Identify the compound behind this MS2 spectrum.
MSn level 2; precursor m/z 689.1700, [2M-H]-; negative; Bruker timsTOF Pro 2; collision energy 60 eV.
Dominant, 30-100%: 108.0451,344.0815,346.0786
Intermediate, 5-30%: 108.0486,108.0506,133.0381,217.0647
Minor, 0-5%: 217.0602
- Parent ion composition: C34H31Cl2N6O6-
- Fragmentation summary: 344.0815 C17H15ClN3O3-, 108.0451 C6H6NO-
- Give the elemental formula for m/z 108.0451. C6H6NO-
- Suggest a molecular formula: C17H16ClN3O3
- Which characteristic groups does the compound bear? amide; lactam; benzene ring; pyridine; aryl chloride
- 2D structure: c1(N2CCC(NC(=O)c3c[nH]c(=O)cc3C)C2=O)ccccc1Cl
- Compound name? N-[1-(2-chlorophenyl)-2-oxopyrrolidin-3-yl]-4-methyl-6-oxo-1,6-dihydropyridine-3-carboxamide
